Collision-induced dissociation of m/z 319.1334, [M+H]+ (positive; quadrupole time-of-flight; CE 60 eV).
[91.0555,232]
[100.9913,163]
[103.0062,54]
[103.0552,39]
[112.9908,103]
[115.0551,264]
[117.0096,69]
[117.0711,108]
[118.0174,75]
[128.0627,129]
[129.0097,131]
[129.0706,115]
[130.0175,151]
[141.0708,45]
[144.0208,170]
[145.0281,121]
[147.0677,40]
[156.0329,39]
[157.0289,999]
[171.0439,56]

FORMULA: C16H19ClN4O
FRAGMENTS: 157.0289 C5H6ClN4+, 145.0281 C4H6ClN4+, 130.0175 C4H5ClN3+, 129.0706 C10H9+, 128.0627 C10H8+, 117.0711 C9H9+, 115.0551 C9H7+, 91.0555 C7H7+
SMILES: Nc1ncnc(N2CCC(c3ccccc3)C(CO)C2)c1Cl
NAME: [(3R,4R)-1-(6-amino-5-chloropyrimidin-4-yl)-4-phenylpiperidin-3-yl]methanol
